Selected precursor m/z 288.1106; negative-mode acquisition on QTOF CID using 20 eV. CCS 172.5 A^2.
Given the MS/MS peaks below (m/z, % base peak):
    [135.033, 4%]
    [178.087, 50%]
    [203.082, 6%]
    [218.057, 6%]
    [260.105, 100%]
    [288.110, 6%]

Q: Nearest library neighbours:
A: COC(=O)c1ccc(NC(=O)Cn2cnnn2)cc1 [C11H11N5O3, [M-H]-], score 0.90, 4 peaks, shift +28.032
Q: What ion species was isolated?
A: [M-H]-
Q: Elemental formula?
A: C13H15N5O3
Q: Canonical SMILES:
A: CCCOC(=O)c1ccc(NC(=O)Cn2cnnn2)cc1
